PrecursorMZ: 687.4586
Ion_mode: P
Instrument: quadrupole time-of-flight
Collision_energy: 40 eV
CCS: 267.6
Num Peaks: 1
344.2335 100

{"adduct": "[2M+H]+", "formula": "C20H29N3O2", "fragments": "344.2335 C20H30N3O2+"}
